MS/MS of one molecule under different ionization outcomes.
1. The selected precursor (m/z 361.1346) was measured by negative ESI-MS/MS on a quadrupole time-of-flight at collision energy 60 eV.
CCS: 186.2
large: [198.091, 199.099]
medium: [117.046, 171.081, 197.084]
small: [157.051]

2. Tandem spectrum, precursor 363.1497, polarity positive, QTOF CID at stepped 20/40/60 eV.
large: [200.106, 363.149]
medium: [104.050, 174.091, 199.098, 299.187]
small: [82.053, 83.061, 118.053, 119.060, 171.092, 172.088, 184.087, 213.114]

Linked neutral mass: 362.1419 from 361.1346 as [M-H]-; 362.1424 from 363.1497 as [M+H]+
Question: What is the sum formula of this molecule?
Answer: C17H22N4O3S
Question: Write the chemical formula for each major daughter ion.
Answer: from the [M+H]+ precursor, 199.098 C11H11N4+, 172.088 C10H10N3+
Question: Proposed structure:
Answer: O=S(=O)(CC1CCCCO1)Nc1ccccc1-c1nc(C2CC2)n[nH]1
